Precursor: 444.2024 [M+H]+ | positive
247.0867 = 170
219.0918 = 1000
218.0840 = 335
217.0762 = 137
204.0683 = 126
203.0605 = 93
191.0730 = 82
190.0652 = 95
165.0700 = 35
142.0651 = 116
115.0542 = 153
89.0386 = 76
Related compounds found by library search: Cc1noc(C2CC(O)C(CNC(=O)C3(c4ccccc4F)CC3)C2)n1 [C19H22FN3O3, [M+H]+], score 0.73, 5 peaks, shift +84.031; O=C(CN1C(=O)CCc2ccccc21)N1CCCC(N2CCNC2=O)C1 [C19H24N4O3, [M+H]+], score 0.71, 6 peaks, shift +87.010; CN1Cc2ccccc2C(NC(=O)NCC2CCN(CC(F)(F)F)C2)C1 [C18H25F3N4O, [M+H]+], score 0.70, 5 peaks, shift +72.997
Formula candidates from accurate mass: C12H27ClF5N9O (+0.9 ppm), C25H25N5O3 (-1.4 ppm), C19H36Cl2FN3OS (+2.5 ppm), C13H28F2N9O4P (-4.2 ppm); 66 CHNOPSFCl formulas within 5 ppm
What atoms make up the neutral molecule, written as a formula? C25H25N5O3
What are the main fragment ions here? 247.0867 C16H11N2O+; 219.0918 C15H11N2+; 218.0840 C15H10N2+; 217.0762 C15H9N2+; 204.0683 C14H8N2+
Functional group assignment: amide, imide, urea, benzene ring, pyridine, pyrrolidine
Structure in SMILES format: c1(-c2cccnc2)cc(C(=O)N2CCCC2CC2(C)NC(=O)NC2=O)c2cc(C)ccc2n1
Which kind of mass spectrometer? Orbitrap ID-X, MSn scans merged into one pseudo-MS2
Which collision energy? NCE 20/40/45/60 merged
